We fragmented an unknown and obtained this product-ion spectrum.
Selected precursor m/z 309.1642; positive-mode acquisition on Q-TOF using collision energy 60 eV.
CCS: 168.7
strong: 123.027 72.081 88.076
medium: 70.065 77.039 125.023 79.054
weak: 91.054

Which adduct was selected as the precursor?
[M+H]+
What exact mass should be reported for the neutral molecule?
308.1558
Exercise: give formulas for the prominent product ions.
123.027 C7H7S+; 88.076 C4H10NO+; 72.081 C4H10N+
Is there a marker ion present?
77.039 = phenyl
Which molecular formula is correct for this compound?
C16H24N2O2S
What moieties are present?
amide, tertiary amine, thioether, benzene ring, morpholine
Structure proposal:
CC(C)(CNC(=O)CSc1ccccc1)N1CCOCC1
Identified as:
N-[2-methyl-2-(morpholin-4-yl)propyl]-2-(phenylsulfanyl)acetamide
